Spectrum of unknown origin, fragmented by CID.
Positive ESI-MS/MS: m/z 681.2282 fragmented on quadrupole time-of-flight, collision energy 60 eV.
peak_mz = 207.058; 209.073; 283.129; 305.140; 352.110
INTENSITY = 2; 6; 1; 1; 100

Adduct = [2M+Na]+
Formula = C17H19N3O2S
Name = N-cyclopropyl-3-(1H-indole-7-carbonyl)-N-methyl-1,3-thiazolidine-4-carboxamide
Smiles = CN(C(=O)C1CSCN1C(=O)c1cccc2cc[nH]c12)C1CC1
